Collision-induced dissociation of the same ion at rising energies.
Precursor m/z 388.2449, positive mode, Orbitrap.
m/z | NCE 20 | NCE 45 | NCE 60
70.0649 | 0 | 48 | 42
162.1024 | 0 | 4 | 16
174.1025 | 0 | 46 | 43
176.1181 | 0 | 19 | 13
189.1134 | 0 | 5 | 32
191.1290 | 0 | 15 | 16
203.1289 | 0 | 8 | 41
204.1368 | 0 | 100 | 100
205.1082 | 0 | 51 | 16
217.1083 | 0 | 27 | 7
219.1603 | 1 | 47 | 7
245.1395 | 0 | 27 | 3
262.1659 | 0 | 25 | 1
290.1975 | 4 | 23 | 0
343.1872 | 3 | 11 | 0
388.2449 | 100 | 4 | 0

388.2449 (C19H30N7O2+) dominates at low energy and 204.1368 (C11H16N4+) at high energy.
1. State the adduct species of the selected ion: [M+H]+
2. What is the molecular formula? C19H29N7O2
3. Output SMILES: CCc1noc(CN(C)C(=O)c2nc(C)c(C)c(N3CCC(N(C)C)C3)n2)n1
